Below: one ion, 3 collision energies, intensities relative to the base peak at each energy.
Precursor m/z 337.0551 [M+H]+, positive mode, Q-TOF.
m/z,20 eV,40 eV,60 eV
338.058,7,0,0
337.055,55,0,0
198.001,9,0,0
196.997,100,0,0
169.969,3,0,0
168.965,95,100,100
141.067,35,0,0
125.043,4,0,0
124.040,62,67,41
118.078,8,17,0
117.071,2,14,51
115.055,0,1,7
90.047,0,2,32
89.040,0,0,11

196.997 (C9H10Br+) dominates at low energy and 168.965 (C7H6Br+) at high energy.
Question: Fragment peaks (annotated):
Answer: 196.997 C9H10Br+; 168.965 C7H6Br+; 141.067 C6H9N2O2+; 124.040 C6H6NO2+; 118.078 C9H10+; 117.071 C9H9+
Question: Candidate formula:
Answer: C15H17BrN2O2
Question: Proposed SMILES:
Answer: CCc1ocnc1C(=O)NCC(C)c1ccc(Br)cc1
